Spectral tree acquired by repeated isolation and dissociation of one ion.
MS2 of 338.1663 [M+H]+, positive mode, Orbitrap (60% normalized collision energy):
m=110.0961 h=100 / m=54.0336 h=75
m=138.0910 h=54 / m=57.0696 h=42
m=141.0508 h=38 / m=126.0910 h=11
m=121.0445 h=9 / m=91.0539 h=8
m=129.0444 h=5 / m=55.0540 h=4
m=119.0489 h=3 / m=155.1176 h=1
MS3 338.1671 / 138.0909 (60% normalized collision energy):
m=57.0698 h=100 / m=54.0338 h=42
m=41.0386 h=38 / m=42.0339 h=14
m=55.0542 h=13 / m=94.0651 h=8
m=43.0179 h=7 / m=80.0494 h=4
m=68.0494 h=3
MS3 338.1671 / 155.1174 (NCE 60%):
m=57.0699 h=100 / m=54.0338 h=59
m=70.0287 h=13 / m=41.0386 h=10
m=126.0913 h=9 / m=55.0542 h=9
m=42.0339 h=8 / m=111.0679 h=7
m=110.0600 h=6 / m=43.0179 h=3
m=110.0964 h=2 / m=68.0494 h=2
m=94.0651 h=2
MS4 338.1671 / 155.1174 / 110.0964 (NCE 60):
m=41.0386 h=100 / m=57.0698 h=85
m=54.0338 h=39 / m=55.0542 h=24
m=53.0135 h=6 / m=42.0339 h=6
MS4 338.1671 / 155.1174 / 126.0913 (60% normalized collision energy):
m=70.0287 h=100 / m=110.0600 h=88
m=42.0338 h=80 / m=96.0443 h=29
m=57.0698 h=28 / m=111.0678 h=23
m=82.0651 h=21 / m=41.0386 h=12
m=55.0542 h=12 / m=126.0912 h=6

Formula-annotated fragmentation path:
C17H22F2N3O2+, minus C9H10F2N2O gives C8H12NO+
C17H22F2N3O2+, minus C9H7F2NO gives C8H15N2O+, minus CH3NO gives C7H12N+
C17H22F2N3O2+, minus C9H7F2NO gives C8H15N2O+, minus CH3N gives C7H12NO+
Write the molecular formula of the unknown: C17H21F2N3O2
Proposed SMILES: CC(NC(=O)NCc1nc(C(C)(C)C)co1)c1cccc(F)c1F
So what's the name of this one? 3-[(4-tert-butyl-1,3-oxazol-2-yl)methyl]-1-[1-(2,3-difluorophenyl)ethyl]urea
